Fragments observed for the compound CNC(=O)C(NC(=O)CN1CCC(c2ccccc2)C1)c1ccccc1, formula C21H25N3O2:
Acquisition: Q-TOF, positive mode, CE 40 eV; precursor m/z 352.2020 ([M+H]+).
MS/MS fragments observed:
big peaks (>30%): [131.0859 [C10H11+]	160.1126 [C11H14N+]]
mid-size peaks (5-30%): [91.0543 [C7H7+]]
small peaks (<5%): [68.0494 [C4H6N+]	143.0859 [C11H11+]]
